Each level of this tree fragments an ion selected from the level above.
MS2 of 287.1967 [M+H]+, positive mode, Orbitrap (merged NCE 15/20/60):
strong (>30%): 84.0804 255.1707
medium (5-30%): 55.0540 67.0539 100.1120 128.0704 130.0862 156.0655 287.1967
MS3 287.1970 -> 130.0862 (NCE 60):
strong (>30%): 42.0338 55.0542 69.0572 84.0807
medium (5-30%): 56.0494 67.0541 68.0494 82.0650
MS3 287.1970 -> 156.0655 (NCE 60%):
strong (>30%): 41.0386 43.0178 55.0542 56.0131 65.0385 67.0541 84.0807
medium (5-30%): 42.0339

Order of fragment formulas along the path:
C14H27N2O4+ -(C8H15NO2)-> C6H12NO2+
C14H27N2O4+ -(C7H17NO)-> C7H10NO3+
FORMULA	C14H26N2O4
SMILES	CCC(CC)(CNC(=O)N1CCC(C)(C(=O)O)C1)OC
